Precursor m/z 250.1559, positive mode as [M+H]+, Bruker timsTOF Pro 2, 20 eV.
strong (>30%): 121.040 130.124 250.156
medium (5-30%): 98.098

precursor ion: C13H20N3O2+
formula: C13H19N3O2
rdbe: 6
smiles: COCC1CCCN(C(=O)Nc2cccnc2)C1
